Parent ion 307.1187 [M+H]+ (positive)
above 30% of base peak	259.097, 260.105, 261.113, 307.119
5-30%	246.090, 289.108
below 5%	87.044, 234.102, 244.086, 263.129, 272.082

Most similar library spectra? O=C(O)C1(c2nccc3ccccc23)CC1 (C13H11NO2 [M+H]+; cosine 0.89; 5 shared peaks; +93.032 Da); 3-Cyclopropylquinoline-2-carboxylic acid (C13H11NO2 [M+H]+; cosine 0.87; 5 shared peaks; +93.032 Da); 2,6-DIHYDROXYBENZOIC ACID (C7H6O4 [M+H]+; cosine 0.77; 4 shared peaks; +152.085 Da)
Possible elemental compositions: C11H21F3O4S (+0.5 ppm), C17H14N4O2 (-0.8 ppm), C11H20Cl2N6 (-4.0 ppm), C14H20F2O3S (+4.3 ppm), C12H22F4S2 (+5.0 ppm); 26 CHNOPSFCl formulas within 5 ppm
Anyone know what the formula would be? C17H14N4O2
Formula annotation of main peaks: 289.108 C17H13N4O+; 263.129 C16H15N4+; 261.113 C16H13N4+; 260.105 C16H12N4+; 259.097 C16H11N4+
Molecular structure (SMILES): c1ncccc1-c1ccnc(Nc2cc(C(=O)O)ccc2C)n1
Instrument: Orbitrap ID-X
CE: 45% (normalized)
